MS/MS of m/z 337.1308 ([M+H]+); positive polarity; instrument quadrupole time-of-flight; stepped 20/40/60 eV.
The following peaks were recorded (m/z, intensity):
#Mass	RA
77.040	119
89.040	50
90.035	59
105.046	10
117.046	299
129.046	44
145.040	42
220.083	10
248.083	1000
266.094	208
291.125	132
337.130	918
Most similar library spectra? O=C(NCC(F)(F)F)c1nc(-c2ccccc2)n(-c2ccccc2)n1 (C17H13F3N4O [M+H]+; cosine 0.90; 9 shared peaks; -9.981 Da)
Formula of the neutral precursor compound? C18H16N4O3
Anything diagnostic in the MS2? 77.040 = phenyl
functional_groups: carboxylic acid, amide, benzene ring
Give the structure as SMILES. CN(CC(=O)O)C(=O)c1nc(-c2ccccc2)n(-c2ccccc2)n1
Compound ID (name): 2-[1-(1,5-diphenyl-1H-1,2,4-triazol-3-yl)-N-methylformamido]acetic acid
